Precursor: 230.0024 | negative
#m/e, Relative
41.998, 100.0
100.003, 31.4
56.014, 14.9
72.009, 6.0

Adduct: [M-H]-
Neutral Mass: 231.0098
Candidate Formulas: C9H7ClFNO3 (-0.7 ppm), C4H8Cl2FN5O (+3.0 ppm), C5H5F4N3OS (+3.2 ppm), C10H2F5N (-4.6 ppm); 12 CHNOPSFCl formulas within 5 ppm
Formula: C9H7ClFNO3
Fragments: 100.003 C3H2NO3-, 56.014 C2H2NO-, 41.998 CNO-
Smiles: c1(C(=O)NCC(=O)O)c(F)cccc1Cl
Instrument: Orbitrap ID-X
Collision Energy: 60% (normalized)
